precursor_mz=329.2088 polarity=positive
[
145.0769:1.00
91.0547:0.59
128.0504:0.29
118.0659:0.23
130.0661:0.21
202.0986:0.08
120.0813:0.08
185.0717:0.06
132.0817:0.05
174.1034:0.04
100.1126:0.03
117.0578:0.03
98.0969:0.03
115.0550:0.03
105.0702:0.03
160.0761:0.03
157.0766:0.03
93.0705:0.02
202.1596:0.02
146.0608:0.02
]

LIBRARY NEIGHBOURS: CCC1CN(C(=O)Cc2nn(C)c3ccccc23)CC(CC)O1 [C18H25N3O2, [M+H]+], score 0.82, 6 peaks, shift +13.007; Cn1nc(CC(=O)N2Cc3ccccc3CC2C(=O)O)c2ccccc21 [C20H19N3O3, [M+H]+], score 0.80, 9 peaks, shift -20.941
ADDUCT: [M+H]+
FORMULA: C17H24N6O
FRAGMENTS: 145.0769 C9H9N2+; 132.0817 C9H10N+; 130.0661 C9H8N+; 128.0504 C9H6N+; 120.0813 C8H10N+; 118.0659 C8H8N+; 91.0547 C7H7+
DIAGNOSTIC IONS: 91.0547 = benzyl/tropylium
GROUPS: amide, tertiary amine, benzene ring, piperidine
SMILES: CC1CCN(Cc2ccc(CNC(=O)Cn3cnnn3)cc2)CC1
NAME: N-({4-[(4-methylpiperidin-1-yl)methyl]phenyl}methyl)-2-(1H-1,2,3,4-tetrazol-1-yl)acetamide
INSTRUMENT: Bruker timsTOF Pro 2
COLLISION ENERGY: 40 eV
CCS: 170.9
